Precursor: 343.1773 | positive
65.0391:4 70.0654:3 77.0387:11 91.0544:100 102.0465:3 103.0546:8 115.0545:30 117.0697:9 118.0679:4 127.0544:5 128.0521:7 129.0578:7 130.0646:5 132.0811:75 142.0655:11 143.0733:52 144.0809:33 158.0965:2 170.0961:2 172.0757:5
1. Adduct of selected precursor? [M+H]+
2. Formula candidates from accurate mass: C18H22N4O3 (+2.4 ppm), C9H27N8O2PS (-4.4 ppm), C14H26F3N2O2P (+4.7 ppm); 46 CHNOPSFCl formulas within 10 ppm
3. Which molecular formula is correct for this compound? C18H22N4O3
4. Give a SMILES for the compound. Cc1ccc(-n2nnc(C(=O)N(CC(C)C(=O)O)C3CC3)c2C)cc1
5. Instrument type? Bruker timsTOF Pro 2
6. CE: 60 eV
7. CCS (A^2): 183.1
